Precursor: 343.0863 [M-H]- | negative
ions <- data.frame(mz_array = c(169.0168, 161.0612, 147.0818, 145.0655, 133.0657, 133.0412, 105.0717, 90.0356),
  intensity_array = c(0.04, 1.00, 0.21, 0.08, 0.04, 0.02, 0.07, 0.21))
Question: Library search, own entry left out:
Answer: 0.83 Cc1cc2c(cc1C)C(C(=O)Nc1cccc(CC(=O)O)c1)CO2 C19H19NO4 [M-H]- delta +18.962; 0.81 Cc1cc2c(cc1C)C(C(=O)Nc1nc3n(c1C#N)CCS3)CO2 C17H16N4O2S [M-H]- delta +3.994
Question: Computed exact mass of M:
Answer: 344.0928
Question: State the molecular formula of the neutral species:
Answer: C18H17ClN2O3
Question: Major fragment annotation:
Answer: 161.0612 C10H9O2-, 147.0818 C10H11O-, 145.0655 C10H9O-, 105.0717 C8H9-, 90.0356 C6H4N-
Question: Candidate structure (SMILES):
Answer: Cc1cc2c(cc1C)C(C(=O)Nc1cc(C(N)=O)ccc1Cl)CO2
Question: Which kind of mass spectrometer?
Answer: Bruker timsTOF Pro 2
Question: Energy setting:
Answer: 60 eV
Question: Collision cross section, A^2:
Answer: 184.0
